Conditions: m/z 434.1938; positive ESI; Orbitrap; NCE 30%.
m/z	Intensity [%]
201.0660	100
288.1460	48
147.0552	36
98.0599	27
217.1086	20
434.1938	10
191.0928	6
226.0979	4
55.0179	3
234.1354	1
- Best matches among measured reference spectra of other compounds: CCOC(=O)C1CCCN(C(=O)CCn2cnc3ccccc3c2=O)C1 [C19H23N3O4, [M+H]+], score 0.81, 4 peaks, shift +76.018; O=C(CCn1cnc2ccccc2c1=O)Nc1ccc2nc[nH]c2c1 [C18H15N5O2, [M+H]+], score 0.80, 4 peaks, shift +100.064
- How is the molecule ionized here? [M+H]+
- Deduce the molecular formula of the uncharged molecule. C22H23N7O3
- Which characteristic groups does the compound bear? amide, benzene ring, pyrazole, pyrimidine
- In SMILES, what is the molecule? Cc1cc(C)n(-c2ccc(=O)n(CCNC(=O)CCn3cnc4ccccc4c3=O)n2)n1
